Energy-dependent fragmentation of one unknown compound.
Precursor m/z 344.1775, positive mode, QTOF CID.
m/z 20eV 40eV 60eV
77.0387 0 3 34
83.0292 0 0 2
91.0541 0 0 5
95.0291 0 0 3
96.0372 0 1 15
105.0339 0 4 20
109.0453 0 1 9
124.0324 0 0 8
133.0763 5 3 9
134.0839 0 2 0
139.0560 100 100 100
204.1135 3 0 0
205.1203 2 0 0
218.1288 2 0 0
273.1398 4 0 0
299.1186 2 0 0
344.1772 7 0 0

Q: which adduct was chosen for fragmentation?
[M+H]+
What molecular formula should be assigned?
C19H22FN3O2
Annotation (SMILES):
CCNC(=O)N1CCc2ccc(NCc3ccc(OC)c(F)c3)cc21
